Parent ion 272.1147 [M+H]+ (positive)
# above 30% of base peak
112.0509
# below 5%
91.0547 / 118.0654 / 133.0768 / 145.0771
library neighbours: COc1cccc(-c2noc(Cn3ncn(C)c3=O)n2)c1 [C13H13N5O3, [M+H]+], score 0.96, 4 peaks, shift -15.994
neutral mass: 271.1069
candidate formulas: C13H13N5O2 (+1.8 ppm), C8H14ClN9 (+5.0 ppm), C8H13F4N5O (+6.6 ppm), C8H19FN3O4P (-8.5 ppm), C6H18FN7S2 (+9.3 ppm); 20 CHNOPSFCl formulas within 10 ppm
formula: C13H13N5O2
precursor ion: C13H14N5O2+
groups: benzene ring
smiles: Cc1ccc(-c2noc(Cn3ncn(C)c3=O)n2)cc1
instrument: Bruker timsTOF Pro 2
collision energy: 40 eV
ccs: 160.8
